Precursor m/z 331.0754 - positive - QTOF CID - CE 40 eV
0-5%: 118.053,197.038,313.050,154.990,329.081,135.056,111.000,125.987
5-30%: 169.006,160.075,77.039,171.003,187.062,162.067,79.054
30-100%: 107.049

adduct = [M+H]+
neutral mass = 330.0674
candidate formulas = C16H14N2O4S (+2.1 ppm), C9H8F6N6O (+5.3 ppm), C16H15ClN4S (-7.5 ppm), C13H18N2O4S2 (-8.1 ppm), C9H6F4N10 (-9.6 ppm); 93 CHNOPSFCl formulas within 10 ppm
formula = C16H14N2O4S
fragments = 197.038 C8H9N2O2S+, 118.053 C7H6N2+, 107.049 C7H7O+, 79.054 C6H7+, 77.039 C6H5+
diagnostic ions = 77.039 = phenyl
name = 3-{[3-(4-methanesulfonylphenyl)-1,2,4-oxadiazol-5-yl]methyl}phenol
smiles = CS(=O)(=O)c1ccc(-c2noc(Cc3cccc(O)c3)n2)cc1
